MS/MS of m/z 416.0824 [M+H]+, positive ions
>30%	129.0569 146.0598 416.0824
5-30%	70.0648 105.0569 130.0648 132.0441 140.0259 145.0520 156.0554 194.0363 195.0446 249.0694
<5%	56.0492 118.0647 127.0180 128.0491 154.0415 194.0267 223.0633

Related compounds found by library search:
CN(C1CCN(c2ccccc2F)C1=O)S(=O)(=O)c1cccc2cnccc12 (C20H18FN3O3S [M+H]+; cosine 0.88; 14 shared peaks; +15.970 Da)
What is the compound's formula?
C20H18ClN3O3S
Give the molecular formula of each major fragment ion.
146.0598 C9H8NO+; 130.0648 C9H8N+; 129.0569 C9H7N+
The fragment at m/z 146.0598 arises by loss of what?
C11H11ClN2O2S
Which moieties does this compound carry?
lactam, sulfonamide, benzene ring, pyridine, aryl chloride
What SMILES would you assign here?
C1(=O)C(N(C)S(=O)(=O)c2cccc3cnccc23)CCN1c1ccccc1Cl
What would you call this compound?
N-[1-(2-chlorophenyl)-2-oxopyrrolidin-3-yl]-N-methylisoquinoline-5-sulfonamide
Which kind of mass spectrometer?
Orbitrap ID-X
Energy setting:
stepped or merged NCE 20/45/60
